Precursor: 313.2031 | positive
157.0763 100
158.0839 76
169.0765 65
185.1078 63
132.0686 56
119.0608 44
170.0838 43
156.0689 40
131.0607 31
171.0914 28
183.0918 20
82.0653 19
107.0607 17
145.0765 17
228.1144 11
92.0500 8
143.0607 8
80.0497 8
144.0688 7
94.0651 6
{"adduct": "[M+H]+", "neutral_mass": "312.1950", "candidate_formulas": "C18H24N4O (+2.6 ppm), C17H29ClN2O (-3.3 ppm), C13H24F4N4 (+6.8 ppm); 19 CHNOPSFCl formulas within 10 ppm", "formula": "C18H24N4O", "groups": "urea; benzene ring; piperidine; imidazole", "smiles": "O=C(NCC1CCC1)N1CCC(c2nc3ccccc3[nH]2)CC1", "instrument": "Bruker timsTOF Pro 2", "collision_energy": "60 eV", "ccs": "177.2"}
